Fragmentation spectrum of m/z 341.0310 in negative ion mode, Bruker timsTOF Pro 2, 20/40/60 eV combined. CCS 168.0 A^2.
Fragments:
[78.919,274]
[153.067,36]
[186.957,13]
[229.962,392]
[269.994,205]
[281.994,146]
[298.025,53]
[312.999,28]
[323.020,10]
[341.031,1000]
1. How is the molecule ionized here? [M-H]-
2. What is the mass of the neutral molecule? 342.0379
3. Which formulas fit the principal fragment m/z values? 298.025 C13H14BrFNO-; 281.994 C12H10BrFNO-; 269.994 C11H10BrFNO-; 229.962 C8H6BrFNO-; 78.919 Br-
4. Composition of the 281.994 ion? C12H10BrFNO-
5. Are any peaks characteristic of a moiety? 78.919 = bromide
6. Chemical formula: C14H16BrFN2O2
7. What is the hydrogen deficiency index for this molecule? 7
8. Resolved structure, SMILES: Cc1c(Br)cc(F)cc1C(=O)NC1(CC(N)=O)CCC1
